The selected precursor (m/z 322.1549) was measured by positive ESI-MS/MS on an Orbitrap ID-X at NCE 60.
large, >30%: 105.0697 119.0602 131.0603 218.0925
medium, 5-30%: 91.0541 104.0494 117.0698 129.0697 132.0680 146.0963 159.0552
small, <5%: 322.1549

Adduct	[M+H]+
Neutral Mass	321.1477
Fragments	218.0925 C11H12N3O2+, 131.0603 C8H7N2+, 129.0697 C10H9+, 119.0602 C7H7N2+, 105.0697 C8H9+
Formula	C19H19N3O2
Smiles	O=C(Cn1cnc2ccccc21)NCC1Cc2ccccc2CO1
